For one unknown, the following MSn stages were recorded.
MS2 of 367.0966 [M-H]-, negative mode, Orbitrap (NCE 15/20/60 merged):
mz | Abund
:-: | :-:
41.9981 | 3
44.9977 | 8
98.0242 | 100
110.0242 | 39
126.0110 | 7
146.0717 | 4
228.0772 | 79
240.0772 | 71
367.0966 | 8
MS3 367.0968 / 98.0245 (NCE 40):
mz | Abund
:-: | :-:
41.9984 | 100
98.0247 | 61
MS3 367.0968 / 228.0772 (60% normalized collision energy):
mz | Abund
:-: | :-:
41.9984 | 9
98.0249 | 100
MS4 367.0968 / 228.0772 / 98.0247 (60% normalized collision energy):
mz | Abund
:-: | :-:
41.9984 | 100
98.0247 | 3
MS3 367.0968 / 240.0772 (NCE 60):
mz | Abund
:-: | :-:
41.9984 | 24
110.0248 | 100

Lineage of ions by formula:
C19H16ClN4O2-, minus C15H12ClN3 gives C4H4NO2-
C19H16ClN4O2-, minus C7H6ClN gives C12H10N3O2-, minus C8H6N2 gives C4H4NO2-
C19H16ClN4O2-, minus C6H6ClN gives C13H10N3O2-
Formula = C19H17ClN4O2
Name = N-[(1H-1,3-benzodiazol-2-yl)methyl]-1-(4-chlorophenyl)-5-oxopyrrolidine-3-carboxamide
Smiles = O=C(NCc1nc2ccccc2[nH]1)C1CC(=O)N(c2ccc(Cl)cc2)C1
